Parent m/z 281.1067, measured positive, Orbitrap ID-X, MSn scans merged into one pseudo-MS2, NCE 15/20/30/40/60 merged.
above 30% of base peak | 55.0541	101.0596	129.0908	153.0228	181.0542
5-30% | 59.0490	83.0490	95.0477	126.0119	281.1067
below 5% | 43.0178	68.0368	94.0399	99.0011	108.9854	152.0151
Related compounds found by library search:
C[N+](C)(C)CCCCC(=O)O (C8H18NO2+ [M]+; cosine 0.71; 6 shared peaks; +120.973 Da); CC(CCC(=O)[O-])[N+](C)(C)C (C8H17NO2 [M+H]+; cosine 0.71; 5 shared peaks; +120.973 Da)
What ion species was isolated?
[M+H]+
Calc. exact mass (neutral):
280.0994
Composition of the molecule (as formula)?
C12H16N4O2S
Major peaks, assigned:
129.0908 C7H13O2+; 101.0596 C5H9O2+; 55.0541 C4H7+
Give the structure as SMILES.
CCOC(=O)CCC(C)Sc1nc2ncncc2[nH]1
